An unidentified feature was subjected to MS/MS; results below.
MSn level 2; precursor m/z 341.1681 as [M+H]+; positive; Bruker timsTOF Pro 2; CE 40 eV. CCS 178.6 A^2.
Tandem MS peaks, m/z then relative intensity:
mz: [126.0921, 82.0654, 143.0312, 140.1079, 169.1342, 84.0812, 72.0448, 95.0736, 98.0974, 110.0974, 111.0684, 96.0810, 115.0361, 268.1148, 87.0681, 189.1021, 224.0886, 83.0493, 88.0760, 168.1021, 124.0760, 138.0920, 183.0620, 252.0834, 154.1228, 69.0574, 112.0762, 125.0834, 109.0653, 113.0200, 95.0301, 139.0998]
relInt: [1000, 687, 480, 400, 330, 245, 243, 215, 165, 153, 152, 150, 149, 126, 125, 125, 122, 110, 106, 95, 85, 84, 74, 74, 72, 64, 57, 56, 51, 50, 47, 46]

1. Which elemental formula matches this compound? C17H22F2N2O3
2. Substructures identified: amide, benzene ring, piperidine, aryl fluoride
3. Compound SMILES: CN(C)C(=O)CC1CCN(C(=O)COc2ccc(F)cc2F)CC1
